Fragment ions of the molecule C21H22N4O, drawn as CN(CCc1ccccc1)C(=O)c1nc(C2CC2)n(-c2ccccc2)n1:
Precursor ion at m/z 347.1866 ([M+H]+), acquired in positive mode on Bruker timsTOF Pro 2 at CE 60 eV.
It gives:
77.0388 55 C6H5+
79.0545 20 C6H7+
89.0388 14 C7H5+
90.0345 20
103.0546 21 C8H7+
105.0701 50 C8H9+
117.0450 100
145.0402 4
212.0825 33 C12H10N3O+
Collision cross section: 181.1
